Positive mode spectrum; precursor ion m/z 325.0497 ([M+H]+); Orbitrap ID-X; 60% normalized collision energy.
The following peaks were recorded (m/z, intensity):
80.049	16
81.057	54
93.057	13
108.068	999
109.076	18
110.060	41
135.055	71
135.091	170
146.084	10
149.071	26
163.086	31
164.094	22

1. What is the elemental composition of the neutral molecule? C15H14Cl2N2O2
2. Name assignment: 2-(2,4-dichlorophenoxy)-N-(4-methylpyridin-2-yl)propanamide
3. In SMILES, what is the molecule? c1(Cl)cc(Cl)ccc1OC(C)C(=O)Nc1cc(C)ccn1
